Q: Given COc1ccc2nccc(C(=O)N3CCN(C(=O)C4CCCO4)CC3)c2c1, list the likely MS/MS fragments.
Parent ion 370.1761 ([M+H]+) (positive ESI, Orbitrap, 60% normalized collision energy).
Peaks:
mass_to_charge <- c(370.1758, 272.1406, 229.0975, 204.0654, 201.1021, 186.0550, 174.0912, 160.0756, 159.0678, 158.0600, 145.0522, 117.0575, 98.0599, 71.0490, 43.0542, 41.0386)
relInt <- c(6, 3, 5, 8, 4, 38, 3, 100, 20, 32, 13, 4, 4, 37, 5, 3)
label <- c("C20H24N3O4+", "C15H18N3O2+", "C13H13N2O2+", NA, "C12H13N2O+", "C11H8NO2+", NA, "C10H10NO+", "C10H9NO+", "C10H8NO+", "C9H7NO+", "C8H7N+", "C5H8NO+", "C4H7O+", "C3H7+", "C3H5+")
